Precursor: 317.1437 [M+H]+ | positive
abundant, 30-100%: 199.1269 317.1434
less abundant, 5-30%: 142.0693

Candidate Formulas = C16H20N4OS (+2.0 ppm), C9H17FN10S (+6.9 ppm), C10H25ClN4O3S (+9.0 ppm); 43 CHNOPSFCl formulas within 10 ppm
Formula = C16H20N4OS
Smiles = Cc1nc(C(C)C)sc1C(C)N(C)C(=O)c1cc(C#N)c[nH]1
Instrument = Bruker timsTOF Pro 2
Collision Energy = 20 eV
Ccs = 184.5
